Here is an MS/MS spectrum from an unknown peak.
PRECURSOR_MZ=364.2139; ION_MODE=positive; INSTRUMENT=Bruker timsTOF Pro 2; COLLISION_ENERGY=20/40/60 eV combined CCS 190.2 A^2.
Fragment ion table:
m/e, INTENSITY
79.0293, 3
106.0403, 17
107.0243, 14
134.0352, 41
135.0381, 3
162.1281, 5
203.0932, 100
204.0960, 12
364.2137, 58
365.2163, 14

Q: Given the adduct [M+H]+, what is the neutral mass? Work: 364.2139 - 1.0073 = 363.2066 Da.
31 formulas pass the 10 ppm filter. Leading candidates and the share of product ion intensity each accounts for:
C13H27ClFN9 +1.2 ppm, 58%
C18H26FN5O2 -1.2 ppm, 86%
C21H25N5O +2.0 ppm, 86%
C21H33NS2 +3.3 ppm, 50%
C18H29N5OS -7.3 ppm, 86%
Tied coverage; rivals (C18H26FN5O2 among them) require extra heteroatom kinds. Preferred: C21H25N5O, +2.0 ppm, RDBE 12.
Assign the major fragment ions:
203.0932 C10H11N4O+, loss of C11H15N
162.1281 C11H16N+, loss of C10H10N4O
Fragment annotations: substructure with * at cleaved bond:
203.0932 *C(=O)Nc1ccc2nnc(C(C)C)n2c1
162.1281 *N1CCCc2ccccc2CC1
Solution: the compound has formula C21H25N5O and SMILES CC(C)c1nnc2ccc(NC(=O)N3CCCc4ccccc4CC3)cn12.
